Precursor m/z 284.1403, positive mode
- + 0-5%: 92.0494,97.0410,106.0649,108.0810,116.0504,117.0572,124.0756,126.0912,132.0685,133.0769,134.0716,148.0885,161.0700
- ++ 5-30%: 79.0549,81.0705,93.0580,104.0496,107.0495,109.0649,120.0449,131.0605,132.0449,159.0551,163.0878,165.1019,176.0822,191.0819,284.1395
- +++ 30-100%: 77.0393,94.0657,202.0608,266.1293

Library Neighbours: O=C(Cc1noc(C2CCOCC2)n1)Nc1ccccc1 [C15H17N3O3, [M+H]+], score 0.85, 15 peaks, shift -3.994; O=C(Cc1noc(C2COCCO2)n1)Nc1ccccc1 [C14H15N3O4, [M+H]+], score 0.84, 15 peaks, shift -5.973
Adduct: [M+H-H2O]+
Neutral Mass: 301.1426
Formula: C16H19N3O3
Precursor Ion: C16H18N3O2+
Neutral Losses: H2O (water) to 266.1293
Diagnostic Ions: 77.0393 = phenyl
Groups: amide; alcohol; benzene ring
Smiles: c1ccccc1NC(=O)Cc1noc(CC2(O)CCCC2)n1
Name: 2-{5-[(1-hydroxycyclopentyl)methyl]-1,2,4-oxadiazol-3-yl}-N-phenylacetamide
Instrument: Bruker timsTOF Pro 2
Collision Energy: 20/40/60 eV combined
Ccs: 174.6
